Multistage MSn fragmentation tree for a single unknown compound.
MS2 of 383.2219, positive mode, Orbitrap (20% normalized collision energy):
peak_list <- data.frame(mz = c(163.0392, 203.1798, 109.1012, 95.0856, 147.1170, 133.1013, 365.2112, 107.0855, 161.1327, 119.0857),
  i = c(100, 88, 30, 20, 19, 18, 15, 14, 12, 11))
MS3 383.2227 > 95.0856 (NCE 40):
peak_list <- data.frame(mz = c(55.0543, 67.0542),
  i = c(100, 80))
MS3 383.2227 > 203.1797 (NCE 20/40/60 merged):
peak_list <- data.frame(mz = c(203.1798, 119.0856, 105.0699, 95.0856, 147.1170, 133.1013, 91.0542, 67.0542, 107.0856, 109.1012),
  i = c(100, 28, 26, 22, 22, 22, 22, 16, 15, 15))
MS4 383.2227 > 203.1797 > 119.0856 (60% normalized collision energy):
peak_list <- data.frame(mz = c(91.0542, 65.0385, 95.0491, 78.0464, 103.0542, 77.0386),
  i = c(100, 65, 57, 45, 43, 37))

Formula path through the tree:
C24H31O4+ -(C17H20O4)-> C7H11+
C24H31O4+ -(C9H8O4)-> C15H23+ -(C6H12)-> C9H11+
{"adduct": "[M+H]+", "formula": "C24H30O4", "class": "Phenylpropanoids and polyketides / Coumarins and derivatives", "name": "Gummosin", "smiles": "C=C1CCC2C(C)(C)C(O)CCC2(C)C1COc1ccc2ccc(=O)oc2c1", "main_genus": "Ferula"}
